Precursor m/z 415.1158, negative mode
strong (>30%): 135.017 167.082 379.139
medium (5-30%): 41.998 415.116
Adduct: [M+Cl]-
Candidate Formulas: C11H19F3N10S (-0.8 ppm), C12H27ClF2N4O3S (+0.9 ppm), C18H19F3N4O2 (+1.0 ppm), C19H24O8 (-1.9 ppm); 55 CHNOPSFCl formulas within 5 ppm
Formula: C18H19F3N4O2
Fragments: 379.139 C18H18F3N4O2-; 167.082 C8H11N2O2-; 135.017 C4H2F3N2-
Neutral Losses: ClH (hydrogen chloride) to 379.139
Diagnostic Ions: 41.998 = cyanate
Rdbe: 10
Groups: amide, benzene ring, pyrazole, trifluoromethyl
Smiles: CNC(=O)C1(NC(=O)c2cccc(-n3nccc3C(F)(F)F)c2)CCCC1
Instrument: Orbitrap ID-X
Collision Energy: NCE 15/20/60 merged
